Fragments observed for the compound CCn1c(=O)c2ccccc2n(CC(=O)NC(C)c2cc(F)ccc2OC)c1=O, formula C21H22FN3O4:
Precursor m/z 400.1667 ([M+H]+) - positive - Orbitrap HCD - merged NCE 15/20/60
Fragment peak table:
Large, over 30%:
132.0444 [C8H6NO+]	138.0475 [C8H7FO+]	153.0710 [C9H10FO+]	231.0767 [C12H11N2O3+]
Medium, 5 to 30%:
103.0540 [C8H7+]	150.0549	203.0816 [C11H11N2O2+]	248.1032 [C12H14N3O3+]
